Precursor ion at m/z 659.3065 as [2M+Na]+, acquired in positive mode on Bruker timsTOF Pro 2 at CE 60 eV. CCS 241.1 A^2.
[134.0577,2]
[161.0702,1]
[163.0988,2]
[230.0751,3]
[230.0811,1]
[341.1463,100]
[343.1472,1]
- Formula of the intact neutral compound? C17H22N2O4
- Structure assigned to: 1-[2-(2,4-dimethoxyphenyl)ethyl]-3-[(furan-2-yl)methyl]-3-methylurea
- Can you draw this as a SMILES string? COc1ccc(CCNC(=O)N(C)Cc2ccco2)c(OC)c1
